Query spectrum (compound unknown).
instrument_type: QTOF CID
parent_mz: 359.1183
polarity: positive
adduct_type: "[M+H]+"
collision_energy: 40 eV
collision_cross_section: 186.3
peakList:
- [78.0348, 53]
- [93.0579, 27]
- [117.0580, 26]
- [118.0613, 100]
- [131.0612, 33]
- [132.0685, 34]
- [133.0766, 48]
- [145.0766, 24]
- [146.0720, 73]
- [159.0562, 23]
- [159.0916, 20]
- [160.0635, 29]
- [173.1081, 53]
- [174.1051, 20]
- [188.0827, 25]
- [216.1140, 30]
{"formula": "C17H18N4O3S", "smiles": "O=C1CC(NS(=O)(=O)c2cccnc2)C(c2cccnc2)N1C1CC1", "name": "N-[(2S,3R)-1-cyclopropyl-5-oxo-2-(pyridin-3-yl)pyrrolidin-3-yl]pyridine-3-sulfonamide"}
